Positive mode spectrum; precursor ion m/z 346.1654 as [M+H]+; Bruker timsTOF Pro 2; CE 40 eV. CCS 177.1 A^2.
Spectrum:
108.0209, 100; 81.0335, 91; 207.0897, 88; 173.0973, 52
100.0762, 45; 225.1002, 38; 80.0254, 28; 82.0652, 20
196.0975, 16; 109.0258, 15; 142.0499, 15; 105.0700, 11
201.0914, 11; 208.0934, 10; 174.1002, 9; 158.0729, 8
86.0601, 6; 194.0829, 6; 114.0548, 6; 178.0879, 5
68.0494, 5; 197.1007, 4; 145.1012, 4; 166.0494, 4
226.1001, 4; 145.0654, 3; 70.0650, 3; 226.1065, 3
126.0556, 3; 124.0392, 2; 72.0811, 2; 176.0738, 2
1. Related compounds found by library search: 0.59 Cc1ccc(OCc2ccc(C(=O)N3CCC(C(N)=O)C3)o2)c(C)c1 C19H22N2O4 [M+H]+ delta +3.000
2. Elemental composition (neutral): C19H23NO5
3. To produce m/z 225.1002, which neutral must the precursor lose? C8H9O
4. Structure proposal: Cc1ccc(OCc2ccc(C(=O)N3CC(O)CC3CO)o2)c(C)c1
5. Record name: 1-{5-[(2,4-dimethylphenoxy)methyl]furan-2-carbonyl}-5-(hydroxymethyl)pyrrolidin-3-ol
